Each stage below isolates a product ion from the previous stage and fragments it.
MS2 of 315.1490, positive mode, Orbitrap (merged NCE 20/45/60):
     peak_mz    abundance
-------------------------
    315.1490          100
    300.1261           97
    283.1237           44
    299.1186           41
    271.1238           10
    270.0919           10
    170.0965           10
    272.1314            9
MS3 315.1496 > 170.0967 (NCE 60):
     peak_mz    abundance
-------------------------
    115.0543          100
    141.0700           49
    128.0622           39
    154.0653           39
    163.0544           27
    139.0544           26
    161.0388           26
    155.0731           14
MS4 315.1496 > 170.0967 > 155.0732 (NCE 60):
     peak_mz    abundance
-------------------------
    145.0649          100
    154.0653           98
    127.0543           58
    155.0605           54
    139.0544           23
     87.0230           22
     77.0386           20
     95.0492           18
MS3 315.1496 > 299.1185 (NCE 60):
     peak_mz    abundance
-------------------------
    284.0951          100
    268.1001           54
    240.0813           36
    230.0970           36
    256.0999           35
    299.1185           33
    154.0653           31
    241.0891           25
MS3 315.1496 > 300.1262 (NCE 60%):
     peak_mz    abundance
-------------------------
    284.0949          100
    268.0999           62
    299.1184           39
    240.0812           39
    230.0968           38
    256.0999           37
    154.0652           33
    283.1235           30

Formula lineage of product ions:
C21H19N2O+ -(C9H7NO)-> C12H12N+ -(CH3)-> C11H9N+
C21H19N2O+ -(CH4)-> C20H15N2O+
C21H19N2O+ -(CH3)-> C20H16N2O+
ADDUCT	[M+H]+
FORMULA	C21H18N2O
SMILES	CN(C)c1ccc(C=C2C(=O)Nc3ccccc32)c2ccccc12
NAME	MAZ51
